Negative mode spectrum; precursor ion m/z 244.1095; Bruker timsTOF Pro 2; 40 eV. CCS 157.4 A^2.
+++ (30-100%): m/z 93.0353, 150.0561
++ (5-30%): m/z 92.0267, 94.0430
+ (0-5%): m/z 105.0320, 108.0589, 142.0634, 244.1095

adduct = [M-H]-
neutral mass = 245.1164
candidate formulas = C13H15N3O2 (+1.4 ppm), C8H16ClN7 (+4.9 ppm), C12H20ClNO2 (-6.0 ppm), C7H17F2N3O4 (-7.9 ppm); 10 CHNOPSFCl formulas within 10 ppm
formula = C13H15N3O2
fragments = 150.0561 C8H8NO2-; 93.0353 C6H5O-
name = 2-hydroxy-N-methyl-N-[(1-methyl-1H-pyrazol-4-yl)methyl]benzamide
smiles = CN(Cc1cnn(C)c1)C(=O)c1ccccc1O
